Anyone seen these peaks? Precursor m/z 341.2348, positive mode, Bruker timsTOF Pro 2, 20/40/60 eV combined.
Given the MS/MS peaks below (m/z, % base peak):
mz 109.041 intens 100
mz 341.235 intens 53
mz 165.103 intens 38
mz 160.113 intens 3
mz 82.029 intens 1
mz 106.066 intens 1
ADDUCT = [M+H]+
NEUTRAL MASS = 340.2263
PRECURSOR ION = C20H29N4O+
FRAGMENTS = 165.103 C9H13N2O+; 160.113 C11H14N+; 109.041 C5H5N2O+
FORMULA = C20H28N4O
RDBE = 9
GROUPS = amide; aniline nitrogen; benzene ring; piperidine; pyrazole
NAME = 1-tert-butyl-3-methyl-N-(1-phenylpiperidin-4-yl)-1H-pyrazole-4-carboxamide
SMILES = Cc1nn(C(C)(C)C)cc1C(=O)NC1CCN(c2ccccc2)CC1
